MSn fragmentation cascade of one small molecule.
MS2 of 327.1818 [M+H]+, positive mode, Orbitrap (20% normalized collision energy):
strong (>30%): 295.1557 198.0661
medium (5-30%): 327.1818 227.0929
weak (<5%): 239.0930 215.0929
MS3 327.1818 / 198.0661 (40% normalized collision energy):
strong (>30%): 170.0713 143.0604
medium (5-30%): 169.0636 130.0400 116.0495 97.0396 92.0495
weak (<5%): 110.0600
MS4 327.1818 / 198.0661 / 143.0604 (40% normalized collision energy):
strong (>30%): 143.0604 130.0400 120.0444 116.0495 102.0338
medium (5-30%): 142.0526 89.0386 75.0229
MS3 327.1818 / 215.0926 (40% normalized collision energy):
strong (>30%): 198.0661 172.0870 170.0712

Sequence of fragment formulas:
C18H23N4O2+, minus C7H15NO gives C11H8N3O+, minus C2HNO gives C9H7N2+
C18H23N4O2+, minus C7H12O gives C11H11N4O+
Suggest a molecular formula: C18H22N4O2. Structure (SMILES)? COC1(C)CCN(C(=O)c2cccc(Nc3cnccn3)c2)CC1. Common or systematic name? N-[3-(4-methoxy-4-methylpiperidine-1-carbonyl)phenyl]pyrazin-2-amine.
